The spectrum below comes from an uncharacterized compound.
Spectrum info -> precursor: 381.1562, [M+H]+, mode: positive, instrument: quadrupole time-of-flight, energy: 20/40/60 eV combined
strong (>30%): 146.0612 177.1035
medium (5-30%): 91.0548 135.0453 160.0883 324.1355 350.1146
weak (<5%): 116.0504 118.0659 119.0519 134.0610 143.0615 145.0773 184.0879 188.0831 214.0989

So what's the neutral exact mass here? 380.1485. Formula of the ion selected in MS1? C20H21N4O4+. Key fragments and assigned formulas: 350.1146 C19H16N3O4+; 177.1035 C10H13N2O+; 146.0612 C9H8NO+; 135.0453 C8H7O2+; 91.0548 C7H7+. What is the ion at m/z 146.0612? C9H8NO+. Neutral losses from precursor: CH5N (methylamine) to 350.1146. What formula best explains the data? C20H20N4O4. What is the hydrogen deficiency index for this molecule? 13. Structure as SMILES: CNC(=O)c1cc(C)ccc1NCc1noc(C2COc3ccccc3O2)n1.
